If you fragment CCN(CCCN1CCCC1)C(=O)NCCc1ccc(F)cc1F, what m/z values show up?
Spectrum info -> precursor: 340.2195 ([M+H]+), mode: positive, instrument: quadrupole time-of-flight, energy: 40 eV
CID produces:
m/z|intensidade
84.0817|26
86.0975|41
110.0973|18
112.1130|100
141.0518|9
157.1710|26
269.1471|65
Collision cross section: 176.5
